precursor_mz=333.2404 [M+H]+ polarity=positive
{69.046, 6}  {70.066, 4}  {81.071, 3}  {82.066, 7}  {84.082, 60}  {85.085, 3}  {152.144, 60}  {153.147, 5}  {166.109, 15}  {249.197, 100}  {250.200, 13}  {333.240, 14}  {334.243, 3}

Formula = C17H28N6O
Fragments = 249.197 C15H25N2O+, 166.109 C7H12N5+, 152.144 C10H18N+, 84.082 C5H10N+, 82.066 C5H8N+
Diagnostic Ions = 70.066 = pyrrolinium (proline/pyrrolidine immonium)
Smiles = Cn1nnnc1CN1CCCC1C(=O)N1CCCC1C1CCCC1
Name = 5-{[(2S)-2-(2-cyclopentylpyrrolidine-1-carbonyl)pyrrolidin-1-yl]methyl}-1-methyl-1H-1,2,3,4-tetrazole
Instrument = Bruker timsTOF Pro 2
Collision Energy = stepped 20/40/60 eV
Ccs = 179.6
